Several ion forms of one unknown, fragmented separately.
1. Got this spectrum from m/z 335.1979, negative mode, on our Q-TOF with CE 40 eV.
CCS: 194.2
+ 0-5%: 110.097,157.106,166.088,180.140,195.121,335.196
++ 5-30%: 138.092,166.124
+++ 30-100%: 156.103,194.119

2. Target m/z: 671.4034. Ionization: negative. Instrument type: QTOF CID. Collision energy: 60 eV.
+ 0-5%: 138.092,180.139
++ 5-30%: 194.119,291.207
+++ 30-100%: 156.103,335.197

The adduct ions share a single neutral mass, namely 336.2052 from 335.1979 as [M-H]-; 336.2053 from 671.4034 as [2M-H]-.
formula: C18H28N2O4
fragments: from the [2M-H]- precursor, 335.197 C18H27N2O4-, 291.207 C17H27N2O2-, 194.119 C11H16NO2-, 156.103 C8H14NO2-
smiles: O=C(O)CCC1CCCCN1C(=O)C1CC(=O)N(C2CCCC2)C1
